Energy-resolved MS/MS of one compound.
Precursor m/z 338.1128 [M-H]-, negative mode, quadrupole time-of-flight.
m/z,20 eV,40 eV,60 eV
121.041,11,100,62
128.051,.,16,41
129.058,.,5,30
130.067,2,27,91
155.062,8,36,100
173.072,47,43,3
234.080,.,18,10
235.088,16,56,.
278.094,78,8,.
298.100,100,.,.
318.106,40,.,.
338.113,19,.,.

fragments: 318.106 C16H14F2N3O2-; 298.100 C16H13FN3O2-; 278.094 C16H12N3O2-; 235.088 C15H11N2O-; 234.080 C15H10N2O-; 173.072 C10H9N2O-; 130.067 C9H8N-; 129.058 C9H7N-
formula: C16H16F3N3O2
smiles: Cc1ccc2cc(C(=O)N3CC(C(N)=O)C(C(F)(F)F)C3)[nH]c2c1
name: (3S,4S)-1-(6-methyl-1H-indole-2-carbonyl)-4-(trifluoromethyl)pyrrolidine-3-carboxamide
